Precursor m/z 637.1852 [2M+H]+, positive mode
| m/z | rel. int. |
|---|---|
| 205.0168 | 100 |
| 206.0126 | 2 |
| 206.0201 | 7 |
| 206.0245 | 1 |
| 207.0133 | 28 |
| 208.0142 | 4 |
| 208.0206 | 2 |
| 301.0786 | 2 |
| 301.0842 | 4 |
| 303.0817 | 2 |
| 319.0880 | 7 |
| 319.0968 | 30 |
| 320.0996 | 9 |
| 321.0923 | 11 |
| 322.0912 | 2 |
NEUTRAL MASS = 318.0884
FORMULA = C15H15ClN4O2
PRECURSOR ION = C30H31Cl2N8O4+
SMILES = O=C1CCC(CNC(=O)c2c[nH]nc2-c2cccc(Cl)c2)N1
INSTRUMENT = Bruker timsTOF Pro 2
COLLISION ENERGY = 40 eV
CCS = 236.0
